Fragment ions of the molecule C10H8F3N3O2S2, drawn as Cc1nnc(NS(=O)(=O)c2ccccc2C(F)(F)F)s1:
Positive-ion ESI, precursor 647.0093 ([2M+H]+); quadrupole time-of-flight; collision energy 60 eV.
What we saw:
strong (>30%): 99.002 283.996 [C10H7FN3O2S2+] 324.008 [C10H9F3N3O2S2+]
medium (5-30%): 71.992 145.028
weak (<5%): 99.999
Ion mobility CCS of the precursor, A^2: 220.0
